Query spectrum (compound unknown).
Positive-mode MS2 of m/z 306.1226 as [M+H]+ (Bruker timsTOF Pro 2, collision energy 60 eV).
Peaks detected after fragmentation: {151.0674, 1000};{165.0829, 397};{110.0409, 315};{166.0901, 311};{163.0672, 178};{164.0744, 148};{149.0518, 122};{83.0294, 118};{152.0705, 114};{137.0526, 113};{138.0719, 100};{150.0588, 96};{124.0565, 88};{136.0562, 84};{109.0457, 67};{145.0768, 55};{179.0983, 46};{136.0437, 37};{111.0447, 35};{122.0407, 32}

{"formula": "C13H15F4N3O", "smiles": "CN1CCN(CC(=O)NCC(F)(F)F)c2ccc(F)cc21"}
